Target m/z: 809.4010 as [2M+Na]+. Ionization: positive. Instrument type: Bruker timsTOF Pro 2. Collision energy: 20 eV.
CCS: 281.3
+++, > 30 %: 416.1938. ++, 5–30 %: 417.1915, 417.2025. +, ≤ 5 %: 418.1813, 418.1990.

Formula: C23H27N3O3
